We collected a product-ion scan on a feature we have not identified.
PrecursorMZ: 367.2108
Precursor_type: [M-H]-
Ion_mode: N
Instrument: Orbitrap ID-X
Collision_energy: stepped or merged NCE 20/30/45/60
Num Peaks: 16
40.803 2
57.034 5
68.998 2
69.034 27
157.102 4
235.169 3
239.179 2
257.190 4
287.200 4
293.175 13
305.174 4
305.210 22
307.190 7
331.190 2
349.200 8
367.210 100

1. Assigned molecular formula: C20H32O6
2. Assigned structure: C=C1CCC2C(C)(CO)C(O)CCC2(C)C1CC=C(C(=O)O)C(O)CO
